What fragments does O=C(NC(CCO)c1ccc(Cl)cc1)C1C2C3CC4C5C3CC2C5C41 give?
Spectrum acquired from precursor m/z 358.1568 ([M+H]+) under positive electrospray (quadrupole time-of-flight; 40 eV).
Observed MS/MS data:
m/z (Th): 79.0543 125.0156 139.0313 145.1017 151.0315 190.1231
Intensity: 24 100 51 53 33 74
Collision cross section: 187.1
